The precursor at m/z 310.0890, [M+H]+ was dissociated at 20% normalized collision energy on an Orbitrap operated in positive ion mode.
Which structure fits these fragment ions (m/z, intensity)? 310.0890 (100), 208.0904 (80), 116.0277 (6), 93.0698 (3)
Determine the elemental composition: C13H16ClN5S. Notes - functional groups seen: piperidine; pyrrolidine; pyrazole; aryl chloride. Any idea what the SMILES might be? Cc1nsc(N2C3CCC2CC(n2cc(Cl)cn2)C3)n1.
